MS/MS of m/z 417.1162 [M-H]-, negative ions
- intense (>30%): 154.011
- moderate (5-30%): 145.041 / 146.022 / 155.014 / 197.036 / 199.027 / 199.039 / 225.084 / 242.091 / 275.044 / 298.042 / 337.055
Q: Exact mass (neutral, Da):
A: 418.1253
Q: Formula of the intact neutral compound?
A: C20H17F3N4O3
Q: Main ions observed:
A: 225.084 C11H11F2N2O-; 154.011 C7H2F2NO-; 145.041 C8H5N2O-
Q: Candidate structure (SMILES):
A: CCCN(CC(=O)Nc1ccc(F)c(F)c1F)C(=O)c1n[nH]c(=O)c2ccccc12
Q: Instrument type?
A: Bruker timsTOF Pro 2
Q: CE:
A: 40 eV
Q: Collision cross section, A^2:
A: 191.7
